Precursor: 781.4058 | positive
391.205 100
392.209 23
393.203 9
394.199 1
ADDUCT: [2M+H]+
FORMULA: C21H30N2O3S
INSTRUMENT: Bruker timsTOF Pro 2
COLLISION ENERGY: 20 eV
CCS: 288.2
